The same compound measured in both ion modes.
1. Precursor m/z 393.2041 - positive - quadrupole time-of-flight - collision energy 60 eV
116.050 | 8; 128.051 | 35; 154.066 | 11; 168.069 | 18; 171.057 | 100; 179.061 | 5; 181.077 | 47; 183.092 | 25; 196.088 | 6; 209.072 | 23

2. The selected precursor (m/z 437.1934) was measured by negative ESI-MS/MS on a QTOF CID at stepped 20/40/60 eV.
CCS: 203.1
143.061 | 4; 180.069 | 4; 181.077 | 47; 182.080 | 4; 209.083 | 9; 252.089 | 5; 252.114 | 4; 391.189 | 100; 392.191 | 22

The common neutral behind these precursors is 392.1968 from 393.2041 as [M+H]+; 392.1952 from 437.1934 as [M+HCOO]-.
formula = C21H24N6O2
fragments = from the [M+H]+ precursor, 128.051 C9H6N+
smiles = Cc1c(C(=O)NCCC(=O)NC2CCCC2)nnn1-c1cccc2ncccc12
name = N-cyclopentyl-3-{[5-methyl-1-(quinolin-5-yl)-1H-1,2,3-triazol-4-yl]formamido}propanamide
